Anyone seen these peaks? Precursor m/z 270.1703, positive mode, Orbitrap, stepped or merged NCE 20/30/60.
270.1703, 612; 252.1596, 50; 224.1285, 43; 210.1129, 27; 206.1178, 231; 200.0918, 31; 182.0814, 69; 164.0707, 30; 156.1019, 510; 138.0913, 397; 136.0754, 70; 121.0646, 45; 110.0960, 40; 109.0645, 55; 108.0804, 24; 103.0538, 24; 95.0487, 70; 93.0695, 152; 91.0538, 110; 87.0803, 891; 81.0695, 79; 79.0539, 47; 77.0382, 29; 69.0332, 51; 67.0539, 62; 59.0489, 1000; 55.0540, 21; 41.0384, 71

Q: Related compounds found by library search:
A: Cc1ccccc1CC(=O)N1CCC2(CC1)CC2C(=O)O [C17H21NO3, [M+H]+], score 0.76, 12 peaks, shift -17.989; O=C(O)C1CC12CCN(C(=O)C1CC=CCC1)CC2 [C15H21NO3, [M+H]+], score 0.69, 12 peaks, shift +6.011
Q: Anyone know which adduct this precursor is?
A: [M+H]+
Q: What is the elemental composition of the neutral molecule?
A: C14H23NO4
Q: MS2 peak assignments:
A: 156.1019 C8H14NO2+, 87.0803 C5H11O+, 59.0489 C3H7O+
Q: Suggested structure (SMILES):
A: C12(CCN(C(=O)C(CC)OCC)CC1)CC2C(=O)O
